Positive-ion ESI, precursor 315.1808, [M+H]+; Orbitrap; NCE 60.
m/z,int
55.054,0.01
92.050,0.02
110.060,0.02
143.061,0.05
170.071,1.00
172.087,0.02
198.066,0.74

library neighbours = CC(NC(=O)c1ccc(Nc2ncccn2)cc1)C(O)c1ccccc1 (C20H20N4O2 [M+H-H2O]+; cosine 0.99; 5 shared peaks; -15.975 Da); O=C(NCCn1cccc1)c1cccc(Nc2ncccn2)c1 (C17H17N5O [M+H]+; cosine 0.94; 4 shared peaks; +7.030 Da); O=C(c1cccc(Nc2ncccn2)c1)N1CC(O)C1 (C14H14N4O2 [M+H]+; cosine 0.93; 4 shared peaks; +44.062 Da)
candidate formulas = C14H26ClF3N2 (-0.4 ppm), C17H22N4O2 (-2.4 ppm), C14H28F2O3S (+2.6 ppm); 15 CHNOPSFCl formulas within 5 ppm
formula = C17H22N4O2
rdbe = 9
smiles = CCC(C)C(CO)NC(=O)c1ccc(Nc2ncccn2)cc1
